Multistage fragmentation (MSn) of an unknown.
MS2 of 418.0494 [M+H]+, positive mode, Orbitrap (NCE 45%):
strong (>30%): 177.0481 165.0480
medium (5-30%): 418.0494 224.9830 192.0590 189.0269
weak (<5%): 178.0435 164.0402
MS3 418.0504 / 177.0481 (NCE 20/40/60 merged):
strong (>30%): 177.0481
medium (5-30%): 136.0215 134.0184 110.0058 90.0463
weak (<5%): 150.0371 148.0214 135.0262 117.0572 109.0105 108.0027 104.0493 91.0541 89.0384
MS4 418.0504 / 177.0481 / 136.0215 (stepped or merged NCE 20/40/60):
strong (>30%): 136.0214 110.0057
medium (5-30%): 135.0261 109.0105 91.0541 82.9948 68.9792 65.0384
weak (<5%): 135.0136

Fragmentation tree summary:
C16H15F3N3O3S2+, minus C7H6F3NO3S gives C9H9N2S+, minus C2H3N gives C7H6NS+
Formula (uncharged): C16H14F3N3O3S2. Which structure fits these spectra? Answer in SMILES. Cn1nc(-c2cccs2)cc1CNS(=O)(=O)c1ccc(OC(F)(F)F)cc1.
